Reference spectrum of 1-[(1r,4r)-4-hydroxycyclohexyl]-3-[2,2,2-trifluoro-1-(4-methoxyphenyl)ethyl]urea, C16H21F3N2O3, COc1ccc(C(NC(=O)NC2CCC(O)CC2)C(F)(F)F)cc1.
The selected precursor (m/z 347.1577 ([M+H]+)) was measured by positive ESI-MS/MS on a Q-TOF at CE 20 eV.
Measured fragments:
strong (>30%): 189.0529 347.1586 98.0215
medium (5-30%): 109.0652 239.1012 81.0701 174.0533 249.0846
Collision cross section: 179.1
